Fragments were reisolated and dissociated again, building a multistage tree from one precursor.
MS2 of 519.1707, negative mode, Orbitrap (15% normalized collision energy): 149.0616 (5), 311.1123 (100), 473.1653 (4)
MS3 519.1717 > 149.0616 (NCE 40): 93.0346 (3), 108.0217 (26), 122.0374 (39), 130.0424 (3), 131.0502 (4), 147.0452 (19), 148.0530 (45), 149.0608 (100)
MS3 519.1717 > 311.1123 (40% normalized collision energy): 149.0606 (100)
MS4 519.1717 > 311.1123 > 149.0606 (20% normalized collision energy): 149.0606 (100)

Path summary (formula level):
C22H31O14- -(C13H22O12)-> C9H9O2-
C22H31O14- -(C7H12O7)-> C15H19O7- -(C6H10O5)-> C9H9O2-
Give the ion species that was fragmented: [M+HCOO]-. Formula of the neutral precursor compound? C21H30O12. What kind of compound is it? Organic oxygen compounds > Organooxygen compounds > Carbohydrates and carbohydrate conjugates. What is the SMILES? C=CCc1ccc(OC2OC(CO)C(O)C(O)C2O)c(OC2OC(CO)C(O)C(O)C2O)c1. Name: 3,4-Dihydroxyallylbenzene 3,4-di-O-glucoside.
